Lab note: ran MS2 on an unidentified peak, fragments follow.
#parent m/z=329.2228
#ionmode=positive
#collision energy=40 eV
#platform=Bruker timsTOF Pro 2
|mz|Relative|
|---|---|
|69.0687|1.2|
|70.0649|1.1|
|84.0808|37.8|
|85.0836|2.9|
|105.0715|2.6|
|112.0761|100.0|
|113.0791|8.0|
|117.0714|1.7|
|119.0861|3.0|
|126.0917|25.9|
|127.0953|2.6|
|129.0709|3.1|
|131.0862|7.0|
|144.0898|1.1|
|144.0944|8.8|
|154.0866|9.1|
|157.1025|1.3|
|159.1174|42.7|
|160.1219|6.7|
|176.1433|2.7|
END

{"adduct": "[M+H]+", "neutral_mass": "328.2151", "diagnostic_ions": "84.0808 = tetrahydropyridinium (piperidine type)", "formula": "C20H28N2O2", "groups": "amide, benzene ring, piperidine, pyrrolidine", "smiles": "CC(=O)N1CCCC(C(=O)N2CCCC2c2ccc(C)c(C)c2)C1"}
